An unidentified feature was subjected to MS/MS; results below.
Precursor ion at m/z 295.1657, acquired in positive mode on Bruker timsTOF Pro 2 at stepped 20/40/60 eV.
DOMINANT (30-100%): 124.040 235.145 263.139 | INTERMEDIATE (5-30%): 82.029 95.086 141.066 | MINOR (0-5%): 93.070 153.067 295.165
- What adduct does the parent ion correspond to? [M+H]+
- What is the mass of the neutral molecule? 294.1580
- Parent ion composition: C15H23N2O4+
- Detected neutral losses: CH4O (methanol) to 263.139
- Formula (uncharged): C15H22N2O4
- SMILES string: C(=O)(OC)C1(CNC(=O)c2c(C)noc2C)CCCCC1
